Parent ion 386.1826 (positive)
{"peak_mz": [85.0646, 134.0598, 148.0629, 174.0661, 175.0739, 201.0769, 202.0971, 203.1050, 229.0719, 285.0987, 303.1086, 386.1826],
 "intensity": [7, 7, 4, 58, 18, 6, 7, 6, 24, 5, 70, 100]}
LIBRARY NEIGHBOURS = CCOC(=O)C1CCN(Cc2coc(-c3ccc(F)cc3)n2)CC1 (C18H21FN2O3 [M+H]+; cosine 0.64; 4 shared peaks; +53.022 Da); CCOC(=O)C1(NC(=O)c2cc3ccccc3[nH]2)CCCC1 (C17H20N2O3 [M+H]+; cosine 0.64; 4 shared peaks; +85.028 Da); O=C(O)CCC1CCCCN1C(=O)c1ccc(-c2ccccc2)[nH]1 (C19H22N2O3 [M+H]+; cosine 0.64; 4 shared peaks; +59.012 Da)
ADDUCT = [M+H]+
FORMULA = C19H23N5O4
PRECURSOR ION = C19H24N5O4+
FRAGMENTS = 285.0987 C14H13N4O3+; 229.0719 C11H9N4O2+; 201.0769 C10H9N4O+; 134.0598 C8H8NO+; 85.0646 C5H9O+
RDBE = 11
SMILES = CCOc1ccc(N2CCn3c2nnc(C(=O)NCC2CCCO2)c3=O)cc1
INSTRUMENT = Orbitrap ID-X
COLLISION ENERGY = NCE 20/45/60 merged
